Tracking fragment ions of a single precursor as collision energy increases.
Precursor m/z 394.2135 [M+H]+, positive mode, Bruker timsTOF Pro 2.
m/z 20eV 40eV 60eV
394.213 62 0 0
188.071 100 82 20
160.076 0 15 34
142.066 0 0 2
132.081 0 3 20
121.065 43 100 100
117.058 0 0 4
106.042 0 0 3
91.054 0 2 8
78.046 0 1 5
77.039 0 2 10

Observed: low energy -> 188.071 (C11H10NO2+) base peak; high energy -> 121.065 (C8H9O+) base peak.
1. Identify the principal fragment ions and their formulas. 188.071 C11H10NO2+; 160.076 C10H10NO+; 132.081 C9H10N+; 121.065 C8H9O+
2. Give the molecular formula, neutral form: C23H27N3O3
3. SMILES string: COc1ccc(CN2CCN(C(=O)c3ccccc3N3CCCC3=O)CC2)cc1
